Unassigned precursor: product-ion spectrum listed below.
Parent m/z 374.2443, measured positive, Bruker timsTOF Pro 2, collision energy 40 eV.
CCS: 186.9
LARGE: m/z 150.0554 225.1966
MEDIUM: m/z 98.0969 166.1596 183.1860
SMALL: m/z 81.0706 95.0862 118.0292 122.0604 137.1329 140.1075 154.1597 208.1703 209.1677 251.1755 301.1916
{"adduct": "[M+H]+", "neutral_mass": "373.2365", "precursor_ion": "C21H32N3O3+", "fragments": "225.1966 C13H25N2O+; 208.1703 C13H22NO+; 183.1860 C11H23N2+; 166.1596 C11H20N+; 150.0554 C8H8NO2+; 137.1329 C10H17+; 98.0969 C6H12N+", "formula": "C21H31N3O3", "rdbe": "8", "groups": "amide, methoxy, pyridine, piperidine", "smiles": "n1cc(OC)ccc1CC(=O)N1CCC(C2CCCCCN2C(C)=O)CC1"}
